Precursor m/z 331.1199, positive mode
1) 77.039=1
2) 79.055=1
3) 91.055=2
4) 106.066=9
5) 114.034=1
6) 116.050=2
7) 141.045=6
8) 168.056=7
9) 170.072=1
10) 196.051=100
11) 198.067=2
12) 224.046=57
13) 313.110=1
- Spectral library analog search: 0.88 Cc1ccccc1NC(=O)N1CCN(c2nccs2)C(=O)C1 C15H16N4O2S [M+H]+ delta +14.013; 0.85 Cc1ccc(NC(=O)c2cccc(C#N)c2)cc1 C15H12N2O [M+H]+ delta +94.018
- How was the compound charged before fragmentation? [M+H]+
- Formula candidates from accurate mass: C13H19ClF4N2O (+1.3 ppm), C11H16ClFN8O (+2.0 ppm), C10H16FN8O2P (+2.5 ppm), C19H14N4O2 (+2.9 ppm), C12H19FN6S2 (+9.0 ppm); 63 CHNOPSFCl formulas within 10 ppm
- What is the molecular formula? C19H14N4O2
- Which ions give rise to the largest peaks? 224.046 C12H6N3O2+, 196.051 C11H6N3O+, 106.066 C7H8N+
- Please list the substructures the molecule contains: amide; nitrile; benzene ring
- Structure, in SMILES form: C(#N)c1cnc(Oc2cccc(C(=O)Nc3ccc(C)cc3)c2)cn1
- Which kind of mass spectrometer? Bruker timsTOF Pro 2
- Energy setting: 40 eV
- Collision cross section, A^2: 190.1
